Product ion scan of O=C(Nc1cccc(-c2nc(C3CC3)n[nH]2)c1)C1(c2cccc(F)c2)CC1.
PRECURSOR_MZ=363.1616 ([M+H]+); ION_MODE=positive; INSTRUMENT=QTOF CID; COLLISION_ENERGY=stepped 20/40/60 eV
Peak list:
big peaks (over 30%): 135.0617,363.1635 | mid-size peaks (5 to 30%): 109.0457,115.0553,133.0462,334.1236 | small peaks (up to 5%): 201.1145,335.1542
CCS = 198.9
